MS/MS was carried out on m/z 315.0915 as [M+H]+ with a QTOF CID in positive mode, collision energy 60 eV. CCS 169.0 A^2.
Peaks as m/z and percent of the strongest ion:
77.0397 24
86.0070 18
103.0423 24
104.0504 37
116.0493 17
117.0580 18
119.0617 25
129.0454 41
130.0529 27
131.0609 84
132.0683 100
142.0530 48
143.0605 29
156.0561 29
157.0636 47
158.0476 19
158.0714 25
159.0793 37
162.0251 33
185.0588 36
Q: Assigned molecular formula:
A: C15H14N4O2S
Q: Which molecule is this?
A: N-[4-(methylsulfanyl)-1-phenyl-1H-pyrazol-5-yl]-2-(1,2-oxazol-3-yl)acetamide
Q: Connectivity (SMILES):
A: CSc1cnn(-c2ccccc2)c1NC(=O)Cc1ccon1
